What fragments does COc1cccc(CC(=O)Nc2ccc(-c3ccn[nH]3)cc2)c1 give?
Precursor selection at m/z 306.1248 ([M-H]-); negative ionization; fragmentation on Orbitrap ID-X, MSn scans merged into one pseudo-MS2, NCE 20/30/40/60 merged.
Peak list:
strong (>30%): 184.051
medium (5-30%): 41.998 106.042 121.065 306.124
weak (<5%): 40.019 65.014 121.029 128.051 156.045 158.072
